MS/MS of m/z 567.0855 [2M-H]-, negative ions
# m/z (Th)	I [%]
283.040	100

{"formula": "C11H12N2O5S", "precursor_ion": "C22H23N4O10S2-", "name": "2-(N-methyl-4-cyano-2-methoxybenzenesulfonamido)acetic acid", "smiles": "COc1cc(C#N)ccc1S(=O)(=O)N(C)CC(=O)O", "instrument": "Bruker timsTOF Pro 2", "collision_energy": "20 eV", "ccs": "213.5"}
